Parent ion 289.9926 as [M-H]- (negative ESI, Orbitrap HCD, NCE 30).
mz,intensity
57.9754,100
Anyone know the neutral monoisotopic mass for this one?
290.9999
Which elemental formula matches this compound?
C11H8F3NOS2
SMILES:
O=C1NC(=S)SC1Cc1ccc(C(F)(F)F)cc1
